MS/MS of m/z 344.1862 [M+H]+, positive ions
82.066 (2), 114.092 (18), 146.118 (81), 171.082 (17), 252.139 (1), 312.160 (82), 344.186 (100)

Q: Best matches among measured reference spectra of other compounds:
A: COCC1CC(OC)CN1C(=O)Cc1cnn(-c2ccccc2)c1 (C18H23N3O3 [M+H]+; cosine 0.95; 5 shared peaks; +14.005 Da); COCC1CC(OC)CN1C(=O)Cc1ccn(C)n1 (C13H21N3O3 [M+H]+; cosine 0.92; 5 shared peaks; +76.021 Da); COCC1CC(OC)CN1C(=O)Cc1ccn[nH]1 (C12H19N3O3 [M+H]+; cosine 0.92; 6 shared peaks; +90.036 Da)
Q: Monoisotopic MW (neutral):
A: 343.1784
Q: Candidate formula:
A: C20H25NO4
Q: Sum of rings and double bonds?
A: 9
Q: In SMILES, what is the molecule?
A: COCC1CC(OC)CN1C(=O)Cc1cccc2ccc(OC)cc12
Q: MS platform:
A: Bruker timsTOF Pro 2
Q: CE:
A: 20 eV
Q: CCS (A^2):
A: 178.6
